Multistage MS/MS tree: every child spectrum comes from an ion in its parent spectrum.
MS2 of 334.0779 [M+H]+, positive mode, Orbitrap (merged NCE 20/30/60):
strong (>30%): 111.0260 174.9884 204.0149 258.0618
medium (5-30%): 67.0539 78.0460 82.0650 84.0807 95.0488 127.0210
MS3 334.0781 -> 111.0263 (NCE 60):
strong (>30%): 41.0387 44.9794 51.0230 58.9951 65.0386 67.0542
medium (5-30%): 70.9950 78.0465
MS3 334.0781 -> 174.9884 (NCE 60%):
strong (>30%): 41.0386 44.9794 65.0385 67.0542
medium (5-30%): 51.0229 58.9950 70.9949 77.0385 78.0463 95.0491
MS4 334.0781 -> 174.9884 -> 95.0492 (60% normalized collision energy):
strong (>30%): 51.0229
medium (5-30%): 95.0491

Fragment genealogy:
C13H20NO5S2+ -(C7H13NO5S)-> C6H7S+
C13H20NO5S2+ -(C7H13NO3)-> C6H7O2S2+ -(OS2)-> C6H7O+
FORMULA: C13H19NO5S2
SMILES: Cc1cc(S(=O)(=O)N2CCC(OCC(=O)O)CC2)c(C)s1
